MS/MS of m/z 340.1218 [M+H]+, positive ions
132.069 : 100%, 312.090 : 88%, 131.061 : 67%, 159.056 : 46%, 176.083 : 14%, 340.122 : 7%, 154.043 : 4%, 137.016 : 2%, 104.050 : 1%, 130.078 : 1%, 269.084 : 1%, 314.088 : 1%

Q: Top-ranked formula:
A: C19H18ClN3O
Q: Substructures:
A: amide, benzene ring, pyridine, aryl chloride
Q: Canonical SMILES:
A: O=C(Cc1c[nH]c2ncccc12)NC1(c2ccc(Cl)cc2)CCC1
Q: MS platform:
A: Bruker timsTOF Pro 2
Q: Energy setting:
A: 40 eV
Q: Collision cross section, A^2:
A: 176.3
